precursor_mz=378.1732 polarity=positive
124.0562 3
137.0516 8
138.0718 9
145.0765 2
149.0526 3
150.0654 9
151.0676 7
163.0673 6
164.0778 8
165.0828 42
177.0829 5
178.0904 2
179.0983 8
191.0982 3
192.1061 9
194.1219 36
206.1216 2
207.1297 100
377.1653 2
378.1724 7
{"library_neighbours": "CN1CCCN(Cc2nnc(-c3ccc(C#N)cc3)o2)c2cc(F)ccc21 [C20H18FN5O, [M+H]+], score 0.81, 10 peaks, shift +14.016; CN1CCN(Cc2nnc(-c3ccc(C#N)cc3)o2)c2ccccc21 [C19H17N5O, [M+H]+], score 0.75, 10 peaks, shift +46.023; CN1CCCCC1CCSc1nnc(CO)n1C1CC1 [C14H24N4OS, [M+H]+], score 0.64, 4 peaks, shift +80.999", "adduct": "[M+H]+", "neutral_mass": "377.1652", "candidate_formulas": "C21H20FN5O (+1.9 ppm), C21H28FNS2 (+3.2 ppm), C15H22F3N5O3 (-4.1 ppm), C19H30Cl2FNO (-7.8 ppm), C13H27ClF3N5S (+8.3 ppm); 72 CHNOPSFCl formulas within 10 ppm", "formula": "C21H20FN5O", "smiles": "C(CC)N1CCN(Cc2nnc(-c3ccc(C#N)cc3)o2)c2cc(F)ccc21", "instrument": "Bruker timsTOF Pro 2", "collision_energy": "stepped 20/40/60 eV", "ccs": "196.1"}
